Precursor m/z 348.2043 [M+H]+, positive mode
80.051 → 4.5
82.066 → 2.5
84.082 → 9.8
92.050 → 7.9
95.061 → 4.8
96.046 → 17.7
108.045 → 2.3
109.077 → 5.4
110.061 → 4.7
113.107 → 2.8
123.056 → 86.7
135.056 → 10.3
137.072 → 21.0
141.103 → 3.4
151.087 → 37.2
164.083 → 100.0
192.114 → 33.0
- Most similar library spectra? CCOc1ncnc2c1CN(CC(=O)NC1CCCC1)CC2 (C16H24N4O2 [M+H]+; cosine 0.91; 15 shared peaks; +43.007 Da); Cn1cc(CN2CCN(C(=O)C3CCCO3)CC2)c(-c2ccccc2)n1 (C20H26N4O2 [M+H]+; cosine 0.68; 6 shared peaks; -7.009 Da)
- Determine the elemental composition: C17H25N5O3
- Identify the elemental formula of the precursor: C17H26N5O3+
- Fragment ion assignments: 192.114 C10H14N3O+; 164.083 C8H10N3O+; 151.087 C8H11N2O+; 137.072 C7H9N2O+; 135.056 C7H7N2O+; 123.056 C6H7N2O+; 96.046 C5H6NO+; 84.082 C5H10N+
- Groups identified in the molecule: amide; lactam; tertiary amine; pyrimidine
- What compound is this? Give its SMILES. CCOc1ncnc2c1CN(CC(=O)NC1CCCCNC1=O)CC2
- State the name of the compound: 2-{4-ethoxy-5H,6H,7H,8H-pyrido[4,3-d]pyrimidin-6-yl}-N-(2-oxoazepan-3-yl)acetamide
- Which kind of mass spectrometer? Bruker timsTOF Pro 2
- Collision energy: 60 eV
